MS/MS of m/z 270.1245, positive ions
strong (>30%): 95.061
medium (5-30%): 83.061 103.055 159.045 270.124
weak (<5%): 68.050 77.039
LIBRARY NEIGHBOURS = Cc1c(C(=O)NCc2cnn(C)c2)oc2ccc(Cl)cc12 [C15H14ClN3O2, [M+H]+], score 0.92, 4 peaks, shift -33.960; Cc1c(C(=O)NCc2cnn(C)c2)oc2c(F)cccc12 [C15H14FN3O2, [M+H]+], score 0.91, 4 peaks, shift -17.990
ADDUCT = [M+H]+
FORMULA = C15H15N3O2
FRAGMENTS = 159.045 C10H7O2+, 103.055 C8H7+, 95.061 C5H7N2+, 83.061 C4H7N2+, 77.039 C6H5+
SMILES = O=C(NCc1cnn(C)c1)c1cc2cc(C)ccc2o1
INSTRUMENT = Bruker timsTOF Pro 2
COLLISION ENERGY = 20/40/60 eV combined
CCS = 173.3
